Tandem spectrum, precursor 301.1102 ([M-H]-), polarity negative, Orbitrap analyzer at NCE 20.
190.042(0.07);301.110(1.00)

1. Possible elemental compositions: C15H15FN4O2 (-1.4 ppm), C10H15F5N4O (+2.9 ppm), C16H19N2O2P (-3.1 ppm), C17H19ClN2O (-3.7 ppm), C9H21Cl2FN6 (-4.6 ppm); 24 CHNOPSFCl formulas within 5 ppm
2. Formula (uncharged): C17H19ClN2O
3. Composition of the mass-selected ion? C17H18ClN2O-
4. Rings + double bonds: 9
5. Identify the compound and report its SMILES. Cc1[nH]c(-c2ccc(Cl)cc2)cc1C(=O)NC1CCCC1
